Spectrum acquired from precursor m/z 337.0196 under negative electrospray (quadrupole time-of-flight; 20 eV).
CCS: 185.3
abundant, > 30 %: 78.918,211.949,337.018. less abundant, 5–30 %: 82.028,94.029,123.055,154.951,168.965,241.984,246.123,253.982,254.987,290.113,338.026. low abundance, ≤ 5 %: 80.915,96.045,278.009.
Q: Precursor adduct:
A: [M-H]-
Q: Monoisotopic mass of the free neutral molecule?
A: 338.0266
Q: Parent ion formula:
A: C14H14BrN2O3-
Q: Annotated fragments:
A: 241.984 C9H9BrNO2-, 211.949 C8H5BrO2-, 168.965 C7H6Br-, 82.028 C4H4NO-, 78.918 Br-
Q: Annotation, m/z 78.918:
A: Br-
Q: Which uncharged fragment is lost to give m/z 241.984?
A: C5H5NO
Q: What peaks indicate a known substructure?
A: 78.918 = bromide
Q: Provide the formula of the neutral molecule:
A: C14H15BrN2O3
Q: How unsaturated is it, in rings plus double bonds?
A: 8
Q: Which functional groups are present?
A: carboxylic acid; tertiary amine; benzene ring; aryl bromide
Q: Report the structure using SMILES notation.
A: Cc1cc(CN(C)Cc2ccc(C(=O)O)cc2Br)no1
